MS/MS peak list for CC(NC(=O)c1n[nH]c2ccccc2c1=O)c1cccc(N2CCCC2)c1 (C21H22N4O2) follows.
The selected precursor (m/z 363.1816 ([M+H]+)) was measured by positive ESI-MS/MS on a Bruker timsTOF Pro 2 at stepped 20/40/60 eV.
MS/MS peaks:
190.062 15 C9H8N3O2+, 174.129 100 C12H16N+, 173.035 10 C9H5N2O2+, 172.113 15 C12H14N+, 145.040 8 C8H5N2O+, 132.081 7 C9H10N+, 130.066 2 C9H8N+, 105.070 2 C8H9+
